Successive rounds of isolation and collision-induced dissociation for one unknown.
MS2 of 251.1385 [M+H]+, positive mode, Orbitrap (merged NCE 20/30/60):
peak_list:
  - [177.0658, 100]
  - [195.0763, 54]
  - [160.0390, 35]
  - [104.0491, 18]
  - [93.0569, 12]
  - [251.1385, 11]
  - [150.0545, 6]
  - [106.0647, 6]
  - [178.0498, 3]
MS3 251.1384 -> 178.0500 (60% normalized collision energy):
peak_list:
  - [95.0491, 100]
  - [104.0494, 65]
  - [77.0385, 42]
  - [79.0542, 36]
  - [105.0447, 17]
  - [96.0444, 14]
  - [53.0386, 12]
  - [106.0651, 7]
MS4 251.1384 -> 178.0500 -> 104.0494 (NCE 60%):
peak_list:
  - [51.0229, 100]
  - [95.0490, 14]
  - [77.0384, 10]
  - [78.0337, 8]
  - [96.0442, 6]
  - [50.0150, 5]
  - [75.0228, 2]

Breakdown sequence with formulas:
C13H19N2O3+ -(C4H11N)-> C9H8NO3+ -(C2H2O3)-> C7H6N+
formula: C13H18N2O3
smiles: Cc1ccc(C(=O)O)cc1NC(=O)NC(C)(C)C
name: 3-[(tert-butylcarbamoyl)amino]-4-methylbenzoic acid
